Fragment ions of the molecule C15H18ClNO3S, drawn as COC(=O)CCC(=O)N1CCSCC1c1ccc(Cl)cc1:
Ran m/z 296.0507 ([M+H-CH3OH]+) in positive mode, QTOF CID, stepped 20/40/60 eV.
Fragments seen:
large | 134.0189 168.9879
medium | 89.0388 102.0014 125.0163 133.0111 158.0272 197.0192
Ion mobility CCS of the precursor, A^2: 166.7
